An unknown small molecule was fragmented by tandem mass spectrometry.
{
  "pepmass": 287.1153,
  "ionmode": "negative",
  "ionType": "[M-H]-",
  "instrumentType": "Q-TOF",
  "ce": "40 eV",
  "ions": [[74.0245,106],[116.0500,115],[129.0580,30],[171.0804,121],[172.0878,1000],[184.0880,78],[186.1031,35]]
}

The [M-H]- assignment implies a neutral mass of 287.1153 + 1.0073 = 288.1226 Da.
Against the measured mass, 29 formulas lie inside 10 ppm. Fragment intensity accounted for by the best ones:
C14H16N4O3 +1.2 ppm, 100%
C8H17N8O2P +4.7 ppm, 100%
C12H15F3N4O +9.7 ppm, 95%
Tied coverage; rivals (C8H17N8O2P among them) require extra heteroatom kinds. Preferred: C14H16N4O3, +1.2 ppm, RDBE 9.
Interpreting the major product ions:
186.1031 C11H12N3-, loss of C3H3NO3
184.0880 C11H10N3-, loss of C3H5NO3
172.0878 C10H10N3-, loss of C4H5NO3
74.0245 C2H4NO2-, loss of C12H11N3O; glycinate
Assign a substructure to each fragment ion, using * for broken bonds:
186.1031 *Cn1nc(C)nc1-c1ccccc1C
184.0880 *Cn1nc(C)nc1-c1ccccc1C
172.0878 *n1nc(C)nc1-c1ccccc1C
74.0245 *NCC(=O)O
Final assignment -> 2-{2-[3-methyl-5-(2-methylphenyl)-1H-1,2,4-triazol-1-yl]acetamido}acetic acid, C14H16N4O3, Cc1nc(-c2ccccc2C)n(CC(=O)NCC(=O)O)n1
